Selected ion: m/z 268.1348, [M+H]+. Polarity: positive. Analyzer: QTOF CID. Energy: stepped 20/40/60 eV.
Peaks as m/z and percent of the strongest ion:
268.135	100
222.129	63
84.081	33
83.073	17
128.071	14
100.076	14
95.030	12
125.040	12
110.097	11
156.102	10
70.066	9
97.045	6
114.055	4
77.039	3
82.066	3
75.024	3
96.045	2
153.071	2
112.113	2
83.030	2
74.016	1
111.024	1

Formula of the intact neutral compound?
C14H18FNO3
Annotated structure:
O=C(O)C1CCCN1CCCOc1ccc(F)cc1
